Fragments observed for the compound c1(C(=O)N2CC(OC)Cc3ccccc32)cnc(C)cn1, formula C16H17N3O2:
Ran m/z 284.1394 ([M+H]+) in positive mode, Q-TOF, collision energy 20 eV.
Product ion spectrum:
252.1142; 100 (C15H14N3O+) / 121.0404; 34 (C6H5N2O+) /
284.1401; 25 (C16H18N3O2+) / 93.0457; 22 (C5H5N2+) /
130.0660; 19 (C9H8N+) / 132.0818; 17 (C9H10N+) /
234.1036; 5 (C15H12N3+)
